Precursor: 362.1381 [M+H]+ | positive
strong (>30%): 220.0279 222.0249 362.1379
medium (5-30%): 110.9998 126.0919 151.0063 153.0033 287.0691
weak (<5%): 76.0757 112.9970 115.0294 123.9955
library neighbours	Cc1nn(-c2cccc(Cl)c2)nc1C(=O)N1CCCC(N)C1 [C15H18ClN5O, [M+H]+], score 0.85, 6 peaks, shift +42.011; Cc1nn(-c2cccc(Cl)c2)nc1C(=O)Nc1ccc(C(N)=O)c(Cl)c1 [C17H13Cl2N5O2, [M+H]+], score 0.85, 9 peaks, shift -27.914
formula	C17H20ClN5O2
fragments	287.0691 C14H12ClN4O+, 220.0279 C10H7ClN3O+, 126.0919 C7H12NO+, 110.9998 C6H4Cl+, 76.0757 C3H10NO+
smiles	Cc1nn(-c2cccc(Cl)c2)nc1C(=O)N1CC2OCCN(C)C2C1
instrument	Bruker timsTOF Pro 2
collision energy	stepped 20/40/60 eV
ccs	194.8
